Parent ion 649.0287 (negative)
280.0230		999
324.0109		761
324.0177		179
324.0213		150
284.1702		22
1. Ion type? [2M-H]-
2. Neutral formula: C11H13ClFNO5S
3. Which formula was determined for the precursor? C22H25Cl2F2N2O10S2-
4. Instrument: Bruker timsTOF Pro 2
5. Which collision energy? 20 eV
6. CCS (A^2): 227.9
